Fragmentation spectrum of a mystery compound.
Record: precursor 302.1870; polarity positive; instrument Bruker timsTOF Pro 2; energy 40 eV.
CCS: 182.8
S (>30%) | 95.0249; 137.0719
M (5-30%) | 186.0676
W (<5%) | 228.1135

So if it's [M+H]+, the molecule itself is 302.1870 - 1.0073 = 301.1797 Da.
15 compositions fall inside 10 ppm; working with C17H23N3O2 (+2.3 ppm; RDBE 8).
Candidate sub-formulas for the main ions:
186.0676 C10H8N3O+, loss of C7H16O
137.0719 C7H9N2O+, loss of C10H15NO
95.0249 C4H3N2O+, loss of C13H21NO
Fragment-to-structure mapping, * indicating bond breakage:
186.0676 *c1ccc(NC(=O)c2ccn(*)n2)cc1
137.0719 *C(=O)c1ccn(C(C)C)n1
95.0249 *C(=O)c1ccn(*)n1
Verdict: N-[4-(butan-2-yloxy)phenyl]-1-(propan-2-yl)-1H-pyrazole-3-carboxamide, formula C17H23N3O2, SMILES CCC(C)Oc1ccc(NC(=O)c2ccn(C(C)C)n2)cc1.
